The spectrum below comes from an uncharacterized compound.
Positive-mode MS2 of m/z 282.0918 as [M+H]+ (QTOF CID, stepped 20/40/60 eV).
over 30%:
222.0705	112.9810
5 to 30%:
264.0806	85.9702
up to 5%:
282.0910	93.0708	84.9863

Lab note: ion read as [M+H]+, so M = 282.0918 - 1.0073 = 281.0845 Da.
Formula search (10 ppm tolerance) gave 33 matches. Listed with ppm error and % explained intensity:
C9H16FN3O4S -0.1 ppm, 100%
C10H20NO4PS -1.9 ppm, 100%
C11H20ClNO3S -2.6 ppm, 100%
C8H14F2N5O2P -2.8 ppm, 100%
C12H15N3O3S +4.0 ppm, 100%
Fragment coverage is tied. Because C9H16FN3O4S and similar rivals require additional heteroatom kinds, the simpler C12H15N3O3S is chosen (+4.0 ppm; RDBE 7).
My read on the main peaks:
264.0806 C12H14N3O2S+, loss of water (H2O)
222.0705 C10H12N3OS+, loss of acetic acid (C2H4O2)
112.9810 C3HN2OS+, loss of C9H15NO2
Give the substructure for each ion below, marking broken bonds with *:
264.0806 *C(=O)CC1CC2(CCC2)CN1C(=O)c1cnsn1
222.0705 *C1CC2(CCC2)CN1C(=O)c1cnsn1
112.9810 *C(=O)c1cnsn1
Answer: 2-[6-(1,2,5-thiadiazole-3-carbonyl)-6-azaspiro[3.4]octan-7-yl]acetic acid; C12H15N3O3S; O=C(O)CC1CC2(CCC2)CN1C(=O)c1cnsn1
